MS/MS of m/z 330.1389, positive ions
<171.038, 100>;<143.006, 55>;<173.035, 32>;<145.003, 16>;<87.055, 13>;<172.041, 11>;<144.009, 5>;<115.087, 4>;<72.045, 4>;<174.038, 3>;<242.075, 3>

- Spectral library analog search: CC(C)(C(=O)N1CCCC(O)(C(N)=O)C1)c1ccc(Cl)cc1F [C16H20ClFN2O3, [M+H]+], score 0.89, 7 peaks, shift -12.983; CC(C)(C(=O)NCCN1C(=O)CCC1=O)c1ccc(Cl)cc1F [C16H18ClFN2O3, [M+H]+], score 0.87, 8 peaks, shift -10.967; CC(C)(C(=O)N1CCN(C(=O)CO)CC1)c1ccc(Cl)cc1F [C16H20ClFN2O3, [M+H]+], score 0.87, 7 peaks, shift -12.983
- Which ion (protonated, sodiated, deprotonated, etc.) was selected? [M+H]+
- Formula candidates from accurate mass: C14H26Cl2FNO2 (-2.5 ppm), C15H21ClFN3O2 (+3.0 ppm), C14H21FN3O3P (+3.5 ppm), C10H19ClF3N7 (-8.0 ppm), C13H23N5OS2 (-8.4 ppm); 46 CHNOPSFCl formulas within 10 ppm
- Elemental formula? C15H21ClFN3O2
- Molecular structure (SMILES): O=C(NCCNC(=O)C(C)(C)c1ccc(Cl)cc1F)N(C)C
- MS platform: Bruker timsTOF Pro 2
- CE: 40 eV
- Collision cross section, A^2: 179.6
